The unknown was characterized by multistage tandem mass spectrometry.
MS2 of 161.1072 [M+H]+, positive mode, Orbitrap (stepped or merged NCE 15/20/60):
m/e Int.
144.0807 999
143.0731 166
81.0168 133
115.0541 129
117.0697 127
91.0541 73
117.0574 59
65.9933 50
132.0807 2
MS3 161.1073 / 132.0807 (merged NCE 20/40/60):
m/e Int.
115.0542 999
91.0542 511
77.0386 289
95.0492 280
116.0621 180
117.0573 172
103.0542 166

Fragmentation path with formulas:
C10H13N2+, minus CH3N gives C9H10N+
From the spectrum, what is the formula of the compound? C10H12N2. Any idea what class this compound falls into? Indoles and derivatives / Tryptamines and derivatives. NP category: Alkaloids / Tryptophan alkaloids. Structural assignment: NCCc1c[nH]c2ccccc12. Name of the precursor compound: tryptamine.
